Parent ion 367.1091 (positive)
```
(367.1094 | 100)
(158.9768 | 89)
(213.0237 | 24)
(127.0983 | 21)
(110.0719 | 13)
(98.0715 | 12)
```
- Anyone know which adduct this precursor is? [M+H]+
- Neutral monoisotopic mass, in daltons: 366.1014
- Based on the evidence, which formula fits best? C17H20Cl2N4O
- Seeing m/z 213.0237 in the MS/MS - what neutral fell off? C6H10N4O
- In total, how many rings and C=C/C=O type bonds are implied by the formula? 9
- What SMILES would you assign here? Cc1nnc(CNC(=O)C2(c3ccc(Cl)cc3Cl)CCCC2)n1C
- Annotated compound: 1-(2,4-dichlorophenyl)-N-[(4,5-dimethyl-4H-1,2,4-triazol-3-yl)methyl]cyclopentane-1-carboxamide
- MS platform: Bruker timsTOF Pro 2
- CE: stepped 20/40/60 eV
- CCS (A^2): 185.0
